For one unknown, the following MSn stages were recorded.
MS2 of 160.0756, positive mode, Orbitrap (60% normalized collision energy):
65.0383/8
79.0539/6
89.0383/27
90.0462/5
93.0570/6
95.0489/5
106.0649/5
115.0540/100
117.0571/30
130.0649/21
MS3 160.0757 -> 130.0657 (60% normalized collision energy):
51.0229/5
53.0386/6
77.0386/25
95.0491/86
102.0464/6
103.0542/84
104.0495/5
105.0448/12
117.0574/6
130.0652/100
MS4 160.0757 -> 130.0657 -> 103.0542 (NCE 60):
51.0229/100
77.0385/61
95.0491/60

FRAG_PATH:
C10H10NO+ -(CH2O)-> C9H8N+ -(CHN)-> C8H7+
1. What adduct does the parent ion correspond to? [M+H]+
2. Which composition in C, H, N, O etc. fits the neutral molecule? C10H9NO
3. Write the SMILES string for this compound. c1cc(N)cc(-c2ccco2)c1
4. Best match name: 3-(furan-2-yl)aniline
